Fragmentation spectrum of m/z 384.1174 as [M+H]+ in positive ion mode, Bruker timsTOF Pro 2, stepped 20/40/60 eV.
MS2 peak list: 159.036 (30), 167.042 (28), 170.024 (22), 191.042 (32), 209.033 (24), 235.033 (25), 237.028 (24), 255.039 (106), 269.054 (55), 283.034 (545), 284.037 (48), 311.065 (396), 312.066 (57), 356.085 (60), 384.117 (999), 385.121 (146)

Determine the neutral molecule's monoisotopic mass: 383.1093
Identify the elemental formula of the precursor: C17H17F3N3O4+
For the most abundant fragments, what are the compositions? 356.085 C15H13F3N3O4+; 311.065 C14H10F3N2O3+; 283.034 C12H6F3N2O3+
How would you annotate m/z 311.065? C14H10F3N2O3+
What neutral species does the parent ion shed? C2H4 (ethylene) to 356.085
Molecular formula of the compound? C17H16F3N3O4
Note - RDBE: 10
What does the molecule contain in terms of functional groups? ester, amide, alcohol, benzene ring, pyrazole, trifluoromethyl
Structure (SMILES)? CCOC(=O)c1cnn(-c2ccc(C(=O)N3CC(O)C3)cc2)c1C(F)(F)F
Which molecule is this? ethyl 1-[4-(3-hydroxyazetidine-1-carbonyl)phenyl]-5-(trifluoromethyl)-1H-pyrazole-4-carboxylate
